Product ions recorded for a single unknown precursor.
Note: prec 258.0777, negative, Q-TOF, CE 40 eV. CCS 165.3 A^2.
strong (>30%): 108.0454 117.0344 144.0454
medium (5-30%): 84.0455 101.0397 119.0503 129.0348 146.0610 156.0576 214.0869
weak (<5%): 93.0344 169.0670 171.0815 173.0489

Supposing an [M-H]- ion, M works out to 258.0777 + 1.0073 = 259.0850 Da.
Tolerance 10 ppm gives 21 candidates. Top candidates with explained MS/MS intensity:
C14H13NO4 +2.0 ppm, 100%
C12H15F2NOS +2.8 ppm, 93%
C8H14N5O3P +6.0 ppm, 100%
C12H10FN5O -7.6 ppm, 94%
C7H10FN7O3 +8.0 ppm, 100%
Coverage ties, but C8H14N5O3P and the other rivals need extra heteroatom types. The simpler C14H13NO4 is right (+2.0 ppm; RDBE 9).
Subformula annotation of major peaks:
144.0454 C9H6NO-, loss of C5H6O3
129.0348 C9H5O-, loss of C5H7NO3
117.0344 C8H5O-, loss of C6H7NO3
108.0454 C6H6NO-, loss of C8H6O3
84.0455 C4H6NO-, loss of C10H6O3
Cleaved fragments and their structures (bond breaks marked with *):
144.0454 *NCc1cc2ccccc2o1
129.0348 *Cc1cc2ccccc2o1
117.0344 *c1cc2ccccc2o1
84.0455 *NC(=O)C1(*)CC1
The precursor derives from 1-{[(1-benzofuran-2-yl)methyl]carbamoyl}cyclopropane-1-carboxylic acid (C14H13NO4), SMILES O=C(O)C1(C(=O)NCc2cc3ccccc3o2)CC1.
